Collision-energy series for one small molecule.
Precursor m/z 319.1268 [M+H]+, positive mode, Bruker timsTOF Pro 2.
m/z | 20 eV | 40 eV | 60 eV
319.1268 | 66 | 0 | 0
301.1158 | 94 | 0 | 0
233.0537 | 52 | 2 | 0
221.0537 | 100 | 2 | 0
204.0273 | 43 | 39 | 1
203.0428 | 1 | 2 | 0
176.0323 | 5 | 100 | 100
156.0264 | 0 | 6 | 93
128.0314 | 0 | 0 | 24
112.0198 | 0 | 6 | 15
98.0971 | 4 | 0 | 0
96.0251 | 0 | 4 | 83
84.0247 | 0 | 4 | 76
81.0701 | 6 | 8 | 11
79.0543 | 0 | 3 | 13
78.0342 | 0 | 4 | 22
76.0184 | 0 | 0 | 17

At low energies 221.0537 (C8H8F3N2O2+) dominates the spectrum; 176.0323 (C7H5F3NO+) does so at high energies.
FRAGMENTS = 301.1158 C14H16F3N2O2+, 233.0537 C9H8F3N2O2+, 221.0537 C8H8F3N2O2+, 204.0273 C8H5F3NO2+, 176.0323 C7H5F3NO+, 81.0701 C6H9+, 79.0543 C6H7+, 78.0342 C5H4N+
FORMULA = C14H17F3N2O3
SMILES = O=C(NCC1CCCC1O)c1ncccc1OCC(F)(F)F
